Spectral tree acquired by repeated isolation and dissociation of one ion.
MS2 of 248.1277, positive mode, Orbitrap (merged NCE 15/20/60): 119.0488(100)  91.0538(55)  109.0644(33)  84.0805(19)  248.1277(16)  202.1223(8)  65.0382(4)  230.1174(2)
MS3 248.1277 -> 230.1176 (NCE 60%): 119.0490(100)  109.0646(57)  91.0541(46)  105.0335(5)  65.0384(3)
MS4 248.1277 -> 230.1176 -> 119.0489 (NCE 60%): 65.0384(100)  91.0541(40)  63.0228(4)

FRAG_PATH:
C14H18NO3+ -(H2O)-> C14H16NO2+ -(C6H9NO)-> C8H7O+
{"adduct": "[M+H]+", "formula": "C14H17NO3", "smiles": "Cc1cccc(C(=O)N2CCCCC2C(=O)O)c1", "name": "1-(3-METHYLBENZOYL)PIPERIDINE-2-CARBOXYLIC ACID"}
